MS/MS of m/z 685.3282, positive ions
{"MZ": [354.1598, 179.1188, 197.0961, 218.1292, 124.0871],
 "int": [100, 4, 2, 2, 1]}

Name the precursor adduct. [2M+Na]+. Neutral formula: C18H22FN3O2. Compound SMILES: CCC(CC)n1nc(C(=O)NC2COc3cccc(F)c32)cc1C. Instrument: Bruker timsTOF Pro 2. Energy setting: 60 eV. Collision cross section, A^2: 268.3.
